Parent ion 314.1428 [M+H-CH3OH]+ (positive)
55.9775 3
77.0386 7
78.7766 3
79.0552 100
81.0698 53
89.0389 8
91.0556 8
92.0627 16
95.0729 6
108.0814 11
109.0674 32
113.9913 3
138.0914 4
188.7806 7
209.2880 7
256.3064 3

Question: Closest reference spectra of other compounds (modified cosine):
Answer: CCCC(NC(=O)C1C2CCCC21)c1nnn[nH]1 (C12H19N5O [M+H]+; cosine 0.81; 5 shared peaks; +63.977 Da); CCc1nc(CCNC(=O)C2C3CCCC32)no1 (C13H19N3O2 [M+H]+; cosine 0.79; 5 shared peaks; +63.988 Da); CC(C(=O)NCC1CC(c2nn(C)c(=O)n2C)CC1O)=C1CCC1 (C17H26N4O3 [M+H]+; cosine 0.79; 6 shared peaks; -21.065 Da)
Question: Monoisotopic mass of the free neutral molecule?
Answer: 345.1610
Question: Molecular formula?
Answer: C16H27NO5S
Question: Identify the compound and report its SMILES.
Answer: COC(=O)C1CC12CCN(S(=O)(=O)CC(OC)C1CCC1)CC2
Question: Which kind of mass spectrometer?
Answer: Bruker timsTOF Pro 2
Question: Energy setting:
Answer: 60 eV
Question: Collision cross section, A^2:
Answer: 168.6
